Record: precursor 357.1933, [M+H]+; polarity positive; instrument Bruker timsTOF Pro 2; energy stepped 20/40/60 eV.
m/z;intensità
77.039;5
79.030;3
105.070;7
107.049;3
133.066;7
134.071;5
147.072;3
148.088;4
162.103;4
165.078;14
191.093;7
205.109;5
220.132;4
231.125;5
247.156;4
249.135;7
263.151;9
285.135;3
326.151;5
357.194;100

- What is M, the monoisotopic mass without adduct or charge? 356.1848
- Precursor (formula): C19H25N4O3+
- Fragmentation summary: 263.151 C13H19N4O2+, 249.135 C12H17N4O2+, 191.093 C9H11N4O+, 165.078 C7H9N4O+, 133.066 C9H9O+
- What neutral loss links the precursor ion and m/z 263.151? C6H6O
- Molecular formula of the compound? C19H24N4O3
- Sum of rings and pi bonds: 10
- Annotated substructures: amide, aniline nitrogen, benzene ring, morpholine
- What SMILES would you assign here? CNC(=O)c1ccc(N2CC(COc3ccccc3)OC(C)(C)C2)nn1
